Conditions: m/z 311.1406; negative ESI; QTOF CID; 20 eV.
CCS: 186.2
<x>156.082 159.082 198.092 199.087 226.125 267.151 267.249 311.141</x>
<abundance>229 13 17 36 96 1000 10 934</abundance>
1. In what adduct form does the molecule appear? [M-H]-
2. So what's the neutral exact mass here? 312.1474
3. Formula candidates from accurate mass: C18H20N2O3 (+1.6 ppm), C16H17FN6 (-6.4 ppm), C14H26ClFO4 (-8.0 ppm); 36 CHNOPSFCl formulas within 10 ppm
4. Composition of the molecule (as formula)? C18H20N2O3
5. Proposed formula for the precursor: C18H19N2O3-
6. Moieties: carboxylic acid, amide, benzene ring
7. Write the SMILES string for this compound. CC(NC(=O)c1ccc(Cn2cccc2)cc1)(C(=O)O)C1CC1
8. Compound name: 2-cyclopropyl-2-({4-[(1H-pyrrol-1-yl)methyl]phenyl}formamido)propanoic acid
